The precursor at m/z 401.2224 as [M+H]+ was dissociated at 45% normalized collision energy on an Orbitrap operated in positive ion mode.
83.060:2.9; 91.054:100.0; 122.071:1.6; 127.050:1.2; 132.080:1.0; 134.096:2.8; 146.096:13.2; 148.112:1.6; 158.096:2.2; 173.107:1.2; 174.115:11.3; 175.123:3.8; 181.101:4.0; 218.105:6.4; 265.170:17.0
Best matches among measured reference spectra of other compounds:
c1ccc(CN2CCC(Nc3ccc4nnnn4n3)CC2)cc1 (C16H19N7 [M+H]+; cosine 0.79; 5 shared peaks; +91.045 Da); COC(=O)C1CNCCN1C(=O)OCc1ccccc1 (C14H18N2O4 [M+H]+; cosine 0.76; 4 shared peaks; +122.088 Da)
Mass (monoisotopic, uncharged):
400.2151
What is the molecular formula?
C26H28N2O2
Identify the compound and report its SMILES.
O=C(OCc1ccccc1)C1CN(Cc2ccccc2)CCN1Cc1ccccc1
